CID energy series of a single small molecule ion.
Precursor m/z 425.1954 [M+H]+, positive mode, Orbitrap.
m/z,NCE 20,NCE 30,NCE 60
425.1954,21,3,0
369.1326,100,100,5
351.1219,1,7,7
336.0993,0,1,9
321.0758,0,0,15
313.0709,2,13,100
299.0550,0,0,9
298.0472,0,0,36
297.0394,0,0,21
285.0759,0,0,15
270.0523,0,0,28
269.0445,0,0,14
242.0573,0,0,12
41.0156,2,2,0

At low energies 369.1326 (C21H21O6+) dominates the spectrum; 313.0709 (C17H13O6+) does so at high energies.
- Dominant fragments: 369.1326 C21H21O6+, 321.0758 C19H13O5+, 313.0709 C17H13O6+, 298.0472 C16H10O6+, 297.0394 C16H9O6+, 285.0759 C16H13O5+, 270.0523 C15H10O5+, 269.0445 C15H9O5+
- Proposed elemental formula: C25H28O6
- So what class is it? Benzopyrans
- State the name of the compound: Cowaxanthone B
- 2D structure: COc1cc2oc3cc(O)c(CC=C(C)C)c(O)c3c(=O)c2c(CC=C(C)C)c1OC
